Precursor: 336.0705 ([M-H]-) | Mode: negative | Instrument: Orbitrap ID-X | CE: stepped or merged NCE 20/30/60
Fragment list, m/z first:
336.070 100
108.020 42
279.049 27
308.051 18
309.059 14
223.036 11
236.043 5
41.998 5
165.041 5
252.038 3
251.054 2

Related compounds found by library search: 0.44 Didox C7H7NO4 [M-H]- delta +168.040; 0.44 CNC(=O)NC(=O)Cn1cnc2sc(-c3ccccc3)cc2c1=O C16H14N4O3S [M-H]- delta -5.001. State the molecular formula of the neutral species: C14H10F3N5O2. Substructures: benzene ring; pyrimidine; trifluoromethyl. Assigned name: Walrycin B. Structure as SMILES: Cn1nc(-c2ccc(C(F)(F)F)cc2)nc2c(=O)n(C)c(=O)nc1-2.
